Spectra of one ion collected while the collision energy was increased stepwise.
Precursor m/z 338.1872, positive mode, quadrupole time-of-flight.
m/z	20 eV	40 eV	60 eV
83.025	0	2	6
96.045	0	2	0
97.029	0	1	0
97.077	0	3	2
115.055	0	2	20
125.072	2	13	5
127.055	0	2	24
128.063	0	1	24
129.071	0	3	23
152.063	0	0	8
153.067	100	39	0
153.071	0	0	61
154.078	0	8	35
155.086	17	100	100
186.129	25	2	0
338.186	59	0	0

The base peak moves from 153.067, C7H9N2O2+, at the lowest energy to 155.086, C12H11+, at the highest.
Q: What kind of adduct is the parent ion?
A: [M+H]+
Q: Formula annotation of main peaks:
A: 186.129 C13H16N+, 155.086 C12H11+, 154.078 C12H10+, 153.071 C12H9+, 153.067 C7H9N2O2+, 129.071 C10H9+, 128.063 C10H8+, 127.055 C10H7+
Q: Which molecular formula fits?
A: C20H23N3O2
Q: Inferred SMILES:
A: Cc1noc(CCCC(=O)N(C)CCc2cccc3ccccc23)n1
